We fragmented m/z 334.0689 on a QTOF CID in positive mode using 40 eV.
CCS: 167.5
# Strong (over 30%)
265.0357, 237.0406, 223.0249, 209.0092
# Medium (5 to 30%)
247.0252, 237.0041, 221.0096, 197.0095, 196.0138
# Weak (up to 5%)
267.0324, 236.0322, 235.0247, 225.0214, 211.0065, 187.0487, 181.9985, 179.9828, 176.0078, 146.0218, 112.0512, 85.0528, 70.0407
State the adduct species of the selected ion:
[M+H]+
What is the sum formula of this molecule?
C12H11ClF3N5O
Q: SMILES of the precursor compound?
FC(F)(F)c1cnc(N2CCOCC2c2nc[nH]n2)c(Cl)c1
